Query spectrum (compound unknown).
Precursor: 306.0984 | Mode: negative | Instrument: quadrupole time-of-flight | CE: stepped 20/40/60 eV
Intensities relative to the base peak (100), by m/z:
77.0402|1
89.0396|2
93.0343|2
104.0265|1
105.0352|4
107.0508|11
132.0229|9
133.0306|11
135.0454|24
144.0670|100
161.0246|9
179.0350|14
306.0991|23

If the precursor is [M-H]-, then M = 306.0984 + 1.0073 = 307.1057 Da.
Taking C15H17NO6 from the 38 candidates at 10 ppm (+0.3 ppm error, RDBE 8).
Fragment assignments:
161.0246 C9H5O3-, loss of C6H11NO3
144.0670 C6H10NO3-, loss of C9H6O3
135.0454 C8H7O2-, loss of C7H9NO4
133.0306 C8H5O2-, loss of C7H11NO4
132.0229 C8H4O2-, loss of C7H12NO4
107.0508 C7H7O-, loss of C8H9NO5
105.0352 C7H5O-, loss of C8H11NO5
Cleaved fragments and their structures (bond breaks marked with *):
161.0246 *C(=O)Cc1ccc2c(c1)OCO2
144.0670 *N1CCOC(CC(=O)O)C1
135.0454 *Cc1ccc2c(c1)OCO2
133.0306 *Cc1ccc2c(c1)OCO2
On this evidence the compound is 2-{4-[2-(1,3-dioxaindan-5-yl)acetyl]morpholin-2-yl}acetic acid (C15H17NO6), SMILES O=C(O)CC1CN(C(=O)Cc2ccc3c(c2)OCO3)CCO1.
